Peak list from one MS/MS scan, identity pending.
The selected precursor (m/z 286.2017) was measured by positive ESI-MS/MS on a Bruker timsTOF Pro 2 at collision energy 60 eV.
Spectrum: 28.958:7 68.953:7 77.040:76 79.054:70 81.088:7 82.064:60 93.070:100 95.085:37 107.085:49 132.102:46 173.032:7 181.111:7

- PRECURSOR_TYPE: [M+H]+
- Write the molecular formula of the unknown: C15H27NO4
- Identified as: 2-(2-ethyloxan-4-yl)-1-[(2S,4R)-2-(hydroxymethyl)-4-methoxypyrrolidin-1-yl]ethan-1-one
- SMILES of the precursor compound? CCC1CC(CC(=O)N2CC(OC)CC2CO)CCO1
